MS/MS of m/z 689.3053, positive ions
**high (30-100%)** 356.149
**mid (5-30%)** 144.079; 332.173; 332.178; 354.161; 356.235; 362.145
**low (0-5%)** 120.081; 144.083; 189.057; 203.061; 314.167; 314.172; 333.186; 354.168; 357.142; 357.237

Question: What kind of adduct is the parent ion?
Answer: [2M+Na]+
Question: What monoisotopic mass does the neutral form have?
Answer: 333.1590
Question: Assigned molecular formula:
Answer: C19H19N5O
Question: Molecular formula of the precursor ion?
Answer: C38H38N10NaO2+
Question: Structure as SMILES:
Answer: Cc1cc(N2CCCC3(C=Cc4ccccc4O3)C2)n2ncnc2n1
Question: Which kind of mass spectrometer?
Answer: Bruker timsTOF Pro 2
Question: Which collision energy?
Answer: stepped 20/40/60 eV
Question: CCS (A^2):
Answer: 264.1
